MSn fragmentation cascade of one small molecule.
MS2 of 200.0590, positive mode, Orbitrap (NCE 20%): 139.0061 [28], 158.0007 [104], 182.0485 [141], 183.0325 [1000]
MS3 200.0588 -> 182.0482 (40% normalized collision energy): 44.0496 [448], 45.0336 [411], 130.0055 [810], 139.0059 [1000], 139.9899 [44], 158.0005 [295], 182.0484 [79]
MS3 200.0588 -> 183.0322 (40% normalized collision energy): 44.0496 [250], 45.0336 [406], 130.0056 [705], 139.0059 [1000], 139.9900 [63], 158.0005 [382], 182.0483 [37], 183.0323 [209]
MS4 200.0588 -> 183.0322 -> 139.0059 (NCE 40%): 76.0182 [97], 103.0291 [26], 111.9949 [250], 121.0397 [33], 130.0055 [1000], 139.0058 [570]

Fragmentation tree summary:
C8H11ClN3O+ -(H2O)-> C8H9ClN3+
C8H11ClN3O+ -(H3N)-> C8H8ClN2O+ -(C2H4O)-> C6H4ClN2+
What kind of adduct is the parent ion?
[M+H]+
What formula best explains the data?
C8H10ClN3O
Give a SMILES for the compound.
N(CCN)C(=O)c1ccc(Cl)cn1
Molecule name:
Lazabemide
